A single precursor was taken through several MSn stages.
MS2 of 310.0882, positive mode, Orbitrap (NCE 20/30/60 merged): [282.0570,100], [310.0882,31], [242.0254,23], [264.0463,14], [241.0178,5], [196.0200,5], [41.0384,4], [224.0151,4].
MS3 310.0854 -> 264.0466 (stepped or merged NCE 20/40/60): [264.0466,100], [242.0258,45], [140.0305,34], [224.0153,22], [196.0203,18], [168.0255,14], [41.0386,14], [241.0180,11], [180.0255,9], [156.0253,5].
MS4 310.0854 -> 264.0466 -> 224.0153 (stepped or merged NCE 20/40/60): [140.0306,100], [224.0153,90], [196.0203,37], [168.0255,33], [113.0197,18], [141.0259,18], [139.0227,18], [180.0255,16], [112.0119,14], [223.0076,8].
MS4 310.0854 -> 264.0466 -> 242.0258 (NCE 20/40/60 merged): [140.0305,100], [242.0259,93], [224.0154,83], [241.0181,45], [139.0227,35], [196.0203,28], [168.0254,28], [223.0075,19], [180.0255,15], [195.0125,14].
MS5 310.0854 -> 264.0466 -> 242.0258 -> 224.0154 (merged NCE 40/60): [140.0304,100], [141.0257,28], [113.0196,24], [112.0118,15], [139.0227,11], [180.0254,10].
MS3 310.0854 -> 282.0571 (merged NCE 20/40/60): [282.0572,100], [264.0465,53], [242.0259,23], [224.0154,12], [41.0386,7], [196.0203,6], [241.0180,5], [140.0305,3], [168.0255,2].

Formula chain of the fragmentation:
C15H14F2NO4+ -(C2H6O)-> C13H8F2NO3+ -(C3H4)-> C10H4F2NO3+
C15H14F2NO4+ -(C2H6O)-> C13H8F2NO3+ -(FH3)-> C13H5FNO3+ -(H2O)-> C13H3FNO2+
C15H14F2NO4+ -(C2H4)-> C13H10F2NO4+
Precursor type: [M+H]+. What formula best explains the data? C15H13F2NO4. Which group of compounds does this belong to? Quinolines and derivatives / Quinolones and derivatives. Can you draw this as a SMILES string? CCOC(=O)c1cn2c3c(c(F)c(F)cc3c1=O)OCC2C.
